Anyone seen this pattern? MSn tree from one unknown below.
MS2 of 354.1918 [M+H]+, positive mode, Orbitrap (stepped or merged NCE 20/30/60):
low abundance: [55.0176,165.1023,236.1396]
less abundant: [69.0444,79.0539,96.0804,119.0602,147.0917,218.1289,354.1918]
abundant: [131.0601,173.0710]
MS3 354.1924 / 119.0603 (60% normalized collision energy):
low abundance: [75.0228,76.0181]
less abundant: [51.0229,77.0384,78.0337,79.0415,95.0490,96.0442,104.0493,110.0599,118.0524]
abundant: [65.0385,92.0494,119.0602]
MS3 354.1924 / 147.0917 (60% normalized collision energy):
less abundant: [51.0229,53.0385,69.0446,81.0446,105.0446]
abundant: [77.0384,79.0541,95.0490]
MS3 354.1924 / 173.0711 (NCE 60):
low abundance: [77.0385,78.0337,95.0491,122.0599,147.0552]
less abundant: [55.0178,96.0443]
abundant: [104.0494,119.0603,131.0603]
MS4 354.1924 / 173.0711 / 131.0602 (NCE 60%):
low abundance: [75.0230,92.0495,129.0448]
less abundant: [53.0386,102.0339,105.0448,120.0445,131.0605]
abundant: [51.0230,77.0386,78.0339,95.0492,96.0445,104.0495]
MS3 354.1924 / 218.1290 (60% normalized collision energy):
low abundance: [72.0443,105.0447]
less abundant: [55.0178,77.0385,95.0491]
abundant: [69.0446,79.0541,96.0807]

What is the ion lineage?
C19H24N5O2+, minus C12H17N3O2 gives C7H7N2+
C19H24N5O2+, minus C10H13N3O2 gives C9H11N2+
C19H24N5O2+, minus C9H15N3O gives C10H9N2O+, minus C2H2O gives C8H7N2+
C19H24N5O2+, minus C7H8N2O gives C12H16N3O+
Top-ranked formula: C19H23N5O2. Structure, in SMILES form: O=C(CCn1ccc2cccnc21)NC1CC(Cn2cccn2)CC1O.
